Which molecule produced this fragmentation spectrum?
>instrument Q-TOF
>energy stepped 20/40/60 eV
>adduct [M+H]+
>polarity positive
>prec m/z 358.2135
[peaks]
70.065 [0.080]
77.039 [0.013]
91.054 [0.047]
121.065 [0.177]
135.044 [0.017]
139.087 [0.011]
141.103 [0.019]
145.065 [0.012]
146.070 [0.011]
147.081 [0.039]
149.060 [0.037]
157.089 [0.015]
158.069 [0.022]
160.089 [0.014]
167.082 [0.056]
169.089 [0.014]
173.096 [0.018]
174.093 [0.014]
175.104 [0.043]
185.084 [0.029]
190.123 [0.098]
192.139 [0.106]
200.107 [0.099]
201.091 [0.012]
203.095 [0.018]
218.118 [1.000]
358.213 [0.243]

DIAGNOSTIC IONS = 91.054 = benzyl/tropylium, 70.065 = pyrrolinium (proline/pyrrolidine immonium)
FORMULA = C20H27N3O3
SMILES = COc1cccc(CC2CCCN2C(=O)NC2CCN(C3CC3)C2=O)c1
